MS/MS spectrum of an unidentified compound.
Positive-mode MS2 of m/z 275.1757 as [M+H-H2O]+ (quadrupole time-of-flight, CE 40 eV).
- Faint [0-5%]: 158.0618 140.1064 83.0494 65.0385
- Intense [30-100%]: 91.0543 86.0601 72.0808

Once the [M+H-H2O]+ adduct is accounted for, M = 275.1757 + 17.0033 = 292.1790 Da.
Accurate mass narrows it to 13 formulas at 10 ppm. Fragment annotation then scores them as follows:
C16H24N2O3 +1.0 ppm, 100%
C9H24N8OS -1.3 ppm, 100%
C10H25N6O2P +4.5 ppm, 99%
C9H21FN8O2 +6.3 ppm, 100%
C14H23F3N2O +9.4 ppm, 73%
Tie-break: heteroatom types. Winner C16H24N2O3 (+1.0 ppm, RDBE 6); runner-up C9H24N8OS needs more element kinds.
My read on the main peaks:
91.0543 C7H7+, loss of C9H16N2O2; benzyl/tropylium
86.0601 C4H8NO+, loss of C12H15NO
72.0808 C4H10N+, loss of C12H13NO2
The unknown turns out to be N-[(2S)-2-hydroxypropyl]-2-(2-phenylacetamido)pentanamide; its formula is C16H24N2O3 and its SMILES is CCCC(NC(=O)Cc1ccccc1)C(=O)NCC(C)O.
